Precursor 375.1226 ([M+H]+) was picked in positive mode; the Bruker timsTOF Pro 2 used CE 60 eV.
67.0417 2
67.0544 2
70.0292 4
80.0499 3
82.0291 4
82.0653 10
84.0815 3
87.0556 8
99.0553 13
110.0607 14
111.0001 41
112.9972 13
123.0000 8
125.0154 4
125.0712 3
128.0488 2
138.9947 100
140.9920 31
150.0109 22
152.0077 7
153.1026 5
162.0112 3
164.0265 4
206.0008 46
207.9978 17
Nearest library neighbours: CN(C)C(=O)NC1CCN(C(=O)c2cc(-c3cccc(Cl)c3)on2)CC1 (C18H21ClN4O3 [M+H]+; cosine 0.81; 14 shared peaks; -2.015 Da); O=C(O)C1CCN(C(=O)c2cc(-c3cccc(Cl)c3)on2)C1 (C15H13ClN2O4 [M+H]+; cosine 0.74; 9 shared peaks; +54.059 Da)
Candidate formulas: C11H18F4N6O2S (+1.4 ppm), C18H19ClN4O3 (+2.0 ppm), C13H17ClF2N8O (-7.7 ppm), C15H20ClF5N2O (-8.3 ppm), C15H18F3N4O2P (+9.0 ppm); 132 CHNOPSFCl formulas within 10 ppm
Based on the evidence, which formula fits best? C18H19ClN4O3
Signature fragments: 125.0154 = chlorobenzyl
Structure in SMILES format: C1(=O)NCCN1C1CCCN(C(=O)c2cc(-c3cccc(Cl)c3)on2)C1
Identify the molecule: 1-{1-[5-(3-chlorophenyl)-1,2-oxazole-3-carbonyl]piperidin-3-yl}imidazolidin-2-one
